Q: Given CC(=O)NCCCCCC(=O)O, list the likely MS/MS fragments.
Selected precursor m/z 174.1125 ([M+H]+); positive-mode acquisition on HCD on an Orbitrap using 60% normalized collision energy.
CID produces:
114.091:100[C6H12NO+] 69.070:37[C5H9+] 79.054:34[C6H7+] 44.013:17[CH2NO+] 96.081:17[C6H10N+] 41.039:16[C3H5+] 55.054:12[C4H7+] 43.018:10[C2H3O+] 97.065:6[C6H9O+] 55.018:5[C3H3O+] 43.054:5[C3H7+] 67.054:5[C5H7+] 68.049:4[C4H6N+] 72.081:3[C4H10N+] 73.065:3[C4H9O+] 86.096:3[C5H12N+]
